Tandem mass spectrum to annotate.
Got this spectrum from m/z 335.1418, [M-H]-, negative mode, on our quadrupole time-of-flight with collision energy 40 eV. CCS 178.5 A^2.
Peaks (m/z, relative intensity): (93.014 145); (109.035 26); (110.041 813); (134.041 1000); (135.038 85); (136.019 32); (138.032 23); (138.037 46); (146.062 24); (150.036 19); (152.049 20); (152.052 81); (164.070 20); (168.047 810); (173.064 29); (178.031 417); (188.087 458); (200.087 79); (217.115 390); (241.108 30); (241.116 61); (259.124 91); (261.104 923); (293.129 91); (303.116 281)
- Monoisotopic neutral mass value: 336.1485
- Formula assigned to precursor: C17H20FN2O4-
- Assigned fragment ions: 261.104 C14H14FN2O2-, 134.041 C8H5FN-, 110.041 C6H5FN-
- m/z 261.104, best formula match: C14H14FN2O2-
- Neutral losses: C3H6O2 (C3H6O2 (methyl acetate or propionic acid)) to 261.104
- What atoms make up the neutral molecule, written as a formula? C17H21FN2O4
- double_bond_equivalents: 8
- Substructures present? ester; amide; methoxy; benzene ring; piperidine; aryl fluoride
- Which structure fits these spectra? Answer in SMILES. COC(=O)c1ccc(F)cc1NC(=O)CC1CCCCN1C(C)=O
- Name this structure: methyl 2-[2-(1-acetylpiperidin-2-yl)acetamido]-4-fluorobenzoate
